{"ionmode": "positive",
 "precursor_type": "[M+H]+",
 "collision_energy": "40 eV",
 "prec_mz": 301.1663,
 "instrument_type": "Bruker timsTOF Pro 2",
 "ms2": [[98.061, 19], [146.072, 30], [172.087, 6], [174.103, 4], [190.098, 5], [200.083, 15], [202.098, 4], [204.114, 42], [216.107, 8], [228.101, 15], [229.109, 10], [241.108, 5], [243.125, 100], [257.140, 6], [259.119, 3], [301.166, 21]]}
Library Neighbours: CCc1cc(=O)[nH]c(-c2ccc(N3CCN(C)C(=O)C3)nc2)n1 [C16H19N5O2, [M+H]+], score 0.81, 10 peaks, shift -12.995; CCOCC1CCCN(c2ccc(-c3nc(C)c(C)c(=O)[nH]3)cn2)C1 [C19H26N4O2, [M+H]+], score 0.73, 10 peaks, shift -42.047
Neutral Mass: 300.1586
Candidate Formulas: C16H20N4O2 (+1.3 ppm), C10H26Cl2N6 (-1.9 ppm), C15H25ClN2O2 (-4.8 ppm); 26 CHNOPSFCl formulas within 10 ppm
Formula: C16H20N4O2
Fragments: 243.125 C13H15N4O+; 229.109 C12H13N4O+; 200.083 C11H10N3O+; 146.072 C8H8N3+; 98.061 C5H8NO+
Smiles: c1(-c2nc(CC)cc(=O)[nH]2)ccc(N2CCOCC2C)nc1
